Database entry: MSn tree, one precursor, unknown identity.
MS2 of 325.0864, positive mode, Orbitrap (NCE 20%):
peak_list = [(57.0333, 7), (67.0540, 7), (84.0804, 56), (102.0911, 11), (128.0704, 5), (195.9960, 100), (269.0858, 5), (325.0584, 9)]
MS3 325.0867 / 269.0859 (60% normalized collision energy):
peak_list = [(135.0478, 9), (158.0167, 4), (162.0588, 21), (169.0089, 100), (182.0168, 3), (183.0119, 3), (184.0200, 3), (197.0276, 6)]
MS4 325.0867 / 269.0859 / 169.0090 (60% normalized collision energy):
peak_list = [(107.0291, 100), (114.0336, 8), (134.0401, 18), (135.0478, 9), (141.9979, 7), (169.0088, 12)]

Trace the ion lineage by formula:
C14H15ClFN4O2+, minus CN2O gives C13H15ClFN2O+
By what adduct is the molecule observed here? [M+H]+. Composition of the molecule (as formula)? C14H14ClFN4O2. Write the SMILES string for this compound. CCC1(O)CN(C(=O)c2cn(-c3cccc(Cl)c3F)nn2)C1.
